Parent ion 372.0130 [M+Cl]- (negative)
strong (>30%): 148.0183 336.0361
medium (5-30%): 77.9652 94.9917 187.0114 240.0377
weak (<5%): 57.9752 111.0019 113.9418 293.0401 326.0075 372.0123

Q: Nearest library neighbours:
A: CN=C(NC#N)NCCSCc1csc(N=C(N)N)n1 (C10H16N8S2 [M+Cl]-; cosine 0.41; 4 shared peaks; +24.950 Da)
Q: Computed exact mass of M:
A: 337.0449
Q: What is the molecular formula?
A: C8H15N7O2S3
Q: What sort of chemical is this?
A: Organoheterocyclic compounds > Azoles > Thiazoles
Q: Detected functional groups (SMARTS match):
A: sulfonamide; guanidine; thioether; thiazole
Q: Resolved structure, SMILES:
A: NC(N)=Nc1nc(CSCCC(N)=NS(N)(=O)=O)cs1
Q: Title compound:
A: famotidine
Q: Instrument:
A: Orbitrap ID-X
Q: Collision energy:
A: stepped or merged NCE 15/20/60
